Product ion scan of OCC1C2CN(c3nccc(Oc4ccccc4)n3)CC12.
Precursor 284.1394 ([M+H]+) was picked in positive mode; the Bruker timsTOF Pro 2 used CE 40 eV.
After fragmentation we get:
- high: 171.0557 [C10H7N2O+],188.0823 [C10H10N3O+],200.0825 [C11H10N3O+]
- mid: 119.0610,77.0393 [C6H5+],70.0295,94.0408 [C4H4N3+],212.0824 [C12H10N3O+]
Ion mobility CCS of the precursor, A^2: 169.5
